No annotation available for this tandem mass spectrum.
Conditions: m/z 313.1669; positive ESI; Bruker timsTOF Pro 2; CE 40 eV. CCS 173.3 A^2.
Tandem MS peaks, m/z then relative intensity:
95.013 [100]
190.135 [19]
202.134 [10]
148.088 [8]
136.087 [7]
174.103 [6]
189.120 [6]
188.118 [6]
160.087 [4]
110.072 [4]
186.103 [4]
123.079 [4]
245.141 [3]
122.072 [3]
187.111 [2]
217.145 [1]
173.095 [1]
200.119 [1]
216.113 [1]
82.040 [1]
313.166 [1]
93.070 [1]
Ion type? [M+H]+
Identify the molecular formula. C17H20N4O2
Q: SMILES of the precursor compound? O=C(c1ccco1)N1CC(c2nc(C3CC3)n[nH]2)C(C2CC2)C1
